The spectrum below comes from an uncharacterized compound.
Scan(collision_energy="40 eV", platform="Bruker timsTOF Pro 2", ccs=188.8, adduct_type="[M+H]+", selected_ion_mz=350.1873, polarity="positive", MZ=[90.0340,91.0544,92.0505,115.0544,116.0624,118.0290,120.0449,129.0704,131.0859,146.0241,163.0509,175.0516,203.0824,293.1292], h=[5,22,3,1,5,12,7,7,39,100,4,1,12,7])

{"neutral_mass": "349.1790", "precursor_ion": "C21H24N3O2+", "formula": "C21H23N3O2", "smiles": "O=C(Nc1cccc(C(=O)N2CC(Cc3ccccc3)C2)c1)NC1CC1"}
